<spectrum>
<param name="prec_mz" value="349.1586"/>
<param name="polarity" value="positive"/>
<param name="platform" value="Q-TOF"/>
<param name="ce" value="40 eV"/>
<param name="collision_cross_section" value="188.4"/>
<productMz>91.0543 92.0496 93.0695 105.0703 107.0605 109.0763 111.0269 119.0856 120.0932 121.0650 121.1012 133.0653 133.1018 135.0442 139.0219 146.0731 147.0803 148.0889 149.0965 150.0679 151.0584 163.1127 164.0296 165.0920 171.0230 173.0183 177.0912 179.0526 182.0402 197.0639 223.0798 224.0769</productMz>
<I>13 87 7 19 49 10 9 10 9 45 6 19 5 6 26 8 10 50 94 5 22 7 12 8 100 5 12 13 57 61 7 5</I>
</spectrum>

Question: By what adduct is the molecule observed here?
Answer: [M+H]+
Question: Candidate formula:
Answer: C18H24N2O3S
Question: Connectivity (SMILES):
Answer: CCOc1ccc(S(=O)(=O)NCc2ccccn2)cc1C(C)(C)C
